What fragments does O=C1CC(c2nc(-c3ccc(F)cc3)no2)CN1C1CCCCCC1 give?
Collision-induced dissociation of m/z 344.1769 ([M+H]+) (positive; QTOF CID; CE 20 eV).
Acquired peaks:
m/z=248.084 h=100; m/z=344.177 h=73; m/z=112.040 h=16; m/z=84.045 h=9; m/z=137.052 h=7; m/z=97.102 h=5; m/z=203.062 h=3; m/z=219.057 h=2
